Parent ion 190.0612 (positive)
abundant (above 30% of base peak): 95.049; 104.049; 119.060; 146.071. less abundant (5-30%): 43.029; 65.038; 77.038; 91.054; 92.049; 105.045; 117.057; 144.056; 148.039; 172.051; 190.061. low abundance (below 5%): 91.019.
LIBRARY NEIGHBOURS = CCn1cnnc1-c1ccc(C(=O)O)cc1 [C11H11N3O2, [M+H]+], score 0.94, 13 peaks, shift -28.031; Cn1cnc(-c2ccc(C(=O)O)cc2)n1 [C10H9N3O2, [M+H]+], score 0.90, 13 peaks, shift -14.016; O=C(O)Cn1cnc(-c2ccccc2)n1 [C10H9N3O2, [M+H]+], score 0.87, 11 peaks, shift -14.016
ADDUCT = [M+H]+
FORMULA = C9H7N3O2
PRECURSOR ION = C9H8N3O2+
FRAGMENTS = 172.051 C9H6N3O+; 146.071 C8H8N3+; 144.056 C8H6N3+; 95.049 C6H7O+; 77.038 C6H5+
SMILES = O=C(O)c1ccc(-c2ncn[nH]2)cc1
INSTRUMENT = Orbitrap ID-X
COLLISION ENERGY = NCE 45
